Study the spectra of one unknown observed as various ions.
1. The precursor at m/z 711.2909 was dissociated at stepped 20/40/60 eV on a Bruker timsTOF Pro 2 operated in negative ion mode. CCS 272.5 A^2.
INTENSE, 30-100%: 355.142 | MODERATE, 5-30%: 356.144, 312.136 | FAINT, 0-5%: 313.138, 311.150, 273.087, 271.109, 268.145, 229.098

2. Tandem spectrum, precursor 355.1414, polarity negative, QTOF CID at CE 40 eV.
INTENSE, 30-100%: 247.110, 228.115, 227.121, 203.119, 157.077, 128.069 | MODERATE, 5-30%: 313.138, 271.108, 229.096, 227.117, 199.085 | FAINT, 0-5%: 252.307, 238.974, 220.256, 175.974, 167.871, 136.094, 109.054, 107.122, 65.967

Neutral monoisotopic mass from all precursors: 356.1491 from 711.2909 as [2M-H]-, 356.1487 from 355.1414 as [M-H]-.
Formula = C18H20N4O4
Fragments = from the [M-H]- precursor, 247.110 C13H15N2O3-, 203.119 C12H15N2O-, 157.077 C10H9N2-
Smiles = Cc1cc(C(=O)Nc2ccc(C(=O)N3CCC(C(=O)O)CC3)cc2)n[nH]1
